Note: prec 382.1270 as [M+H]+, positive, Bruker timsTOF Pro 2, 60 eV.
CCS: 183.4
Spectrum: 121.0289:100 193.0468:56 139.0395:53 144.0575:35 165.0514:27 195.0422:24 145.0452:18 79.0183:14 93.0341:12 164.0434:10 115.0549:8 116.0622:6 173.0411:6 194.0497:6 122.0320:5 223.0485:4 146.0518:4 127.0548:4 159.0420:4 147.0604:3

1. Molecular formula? C19H18F3NO4
2. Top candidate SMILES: Cc1oc(CN(C)C(=O)C2CC2c2ccccc2C(F)(F)F)cc1C(=O)O
